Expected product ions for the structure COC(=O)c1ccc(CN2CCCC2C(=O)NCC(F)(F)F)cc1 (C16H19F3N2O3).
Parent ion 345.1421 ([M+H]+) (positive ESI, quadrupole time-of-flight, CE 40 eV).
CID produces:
strong (>30%): 121.0652 [C8H9O+] 149.0601 [C9H9O2+]
medium (5-30%): 218.1181
Collision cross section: 178.6
